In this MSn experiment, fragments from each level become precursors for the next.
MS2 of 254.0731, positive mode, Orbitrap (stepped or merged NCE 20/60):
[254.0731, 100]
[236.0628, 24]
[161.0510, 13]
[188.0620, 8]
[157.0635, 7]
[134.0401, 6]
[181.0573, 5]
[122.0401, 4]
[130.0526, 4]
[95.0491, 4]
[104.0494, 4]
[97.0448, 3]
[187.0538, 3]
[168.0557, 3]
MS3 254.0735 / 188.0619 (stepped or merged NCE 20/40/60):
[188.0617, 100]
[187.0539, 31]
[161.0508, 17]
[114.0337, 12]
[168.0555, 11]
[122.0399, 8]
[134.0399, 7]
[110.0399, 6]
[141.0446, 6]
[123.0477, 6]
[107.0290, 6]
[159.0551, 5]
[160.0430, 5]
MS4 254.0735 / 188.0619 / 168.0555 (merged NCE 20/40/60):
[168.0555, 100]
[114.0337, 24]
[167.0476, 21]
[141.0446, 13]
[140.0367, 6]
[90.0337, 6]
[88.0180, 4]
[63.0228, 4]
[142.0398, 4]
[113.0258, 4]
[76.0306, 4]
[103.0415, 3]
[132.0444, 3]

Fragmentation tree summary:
C11H10F2N3O2+, minus CH3FO2 gives C10H7FN3+, minus FH gives C10H6N3+
{"adduct": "[M+H]+", "formula": "C11H9F2N3O2", "smiles": "O=C(O)c1cnn2c(C(F)F)cc(C3CC3)nc12"}
